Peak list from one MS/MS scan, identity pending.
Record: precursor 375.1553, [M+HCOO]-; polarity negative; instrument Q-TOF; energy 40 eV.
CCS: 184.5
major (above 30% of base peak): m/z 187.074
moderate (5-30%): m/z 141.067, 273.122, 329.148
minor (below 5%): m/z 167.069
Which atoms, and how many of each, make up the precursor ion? C17H22F3N2O4-
Main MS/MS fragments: 329.148 C16H20F3N2O2-; 273.122 C13H16F3N2O-; 187.074 C10H10F3-
Formula: C16H21F3N2O2
Output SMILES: CCC(=O)NCC(=O)NCC(C)(C)c1cccc(C(F)(F)F)c1
